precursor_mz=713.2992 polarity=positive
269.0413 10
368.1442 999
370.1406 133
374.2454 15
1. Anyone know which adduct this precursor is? [2M+Na]+
2. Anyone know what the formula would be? C15H27N3O2S2
3. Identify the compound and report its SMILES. C1CCC(C)CN1S(=O)(=O)NCCc1nc(C(C)(C)C)cs1
4. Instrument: Bruker timsTOF Pro 2
5. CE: 20 eV
6. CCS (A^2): 260.7
